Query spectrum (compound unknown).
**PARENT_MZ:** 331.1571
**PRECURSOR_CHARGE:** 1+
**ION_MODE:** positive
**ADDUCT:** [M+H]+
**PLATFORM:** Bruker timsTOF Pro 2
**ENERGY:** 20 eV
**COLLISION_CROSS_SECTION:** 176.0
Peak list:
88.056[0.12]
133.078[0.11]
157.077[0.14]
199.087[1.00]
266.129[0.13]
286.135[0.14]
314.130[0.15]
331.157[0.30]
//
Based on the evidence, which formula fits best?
C17H19FN4O2
Give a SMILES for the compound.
NC(=O)C1CC(F)CN1C(=O)CCc1cnn(-c2ccccc2)c1
Name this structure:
(2S,4R)-4-fluoro-1-[3-(1-phenyl-1H-pyrazol-4-yl)propanoyl]pyrrolidine-2-carboxamide
